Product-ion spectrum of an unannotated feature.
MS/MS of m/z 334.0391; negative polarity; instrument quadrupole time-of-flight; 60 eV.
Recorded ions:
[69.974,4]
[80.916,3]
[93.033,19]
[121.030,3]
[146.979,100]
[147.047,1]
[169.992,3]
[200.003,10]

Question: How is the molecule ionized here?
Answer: [M-H]-
Question: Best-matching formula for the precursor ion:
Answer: C15H12NO6S-
Question: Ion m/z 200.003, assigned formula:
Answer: C7H6NO4S-
Question: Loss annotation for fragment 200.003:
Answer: C8H6O2
Question: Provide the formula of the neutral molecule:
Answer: C15H13NO6S
Question: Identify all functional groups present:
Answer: carboxylic acid; sulfonamide; benzene ring
Question: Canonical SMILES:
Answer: OC(=O)c1cccc(CNS(=O)(=O)c2ccc3c(c2)OCO3)c1
